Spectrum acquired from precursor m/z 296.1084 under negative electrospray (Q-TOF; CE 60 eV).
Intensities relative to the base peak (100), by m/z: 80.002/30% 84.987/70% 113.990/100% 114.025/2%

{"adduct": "[M-H]-", "formula": "C13H19N3O3S", "precursor_ion": "C13H18N3O3S-", "groups": "methoxy; urea; thiazole", "name": "1-(5-methoxy-1,3-thiazol-2-yl)-3-[1-(oxan-2-yl)cyclopropyl]urea", "smiles": "O(C)c1cnc(NC(=O)NC2(C3CCCCO3)CC2)s1"}
